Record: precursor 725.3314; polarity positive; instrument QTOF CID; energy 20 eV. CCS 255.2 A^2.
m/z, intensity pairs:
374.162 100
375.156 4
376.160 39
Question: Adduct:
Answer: [2M+Na]+
Question: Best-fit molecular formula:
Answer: C18H26ClN3O2
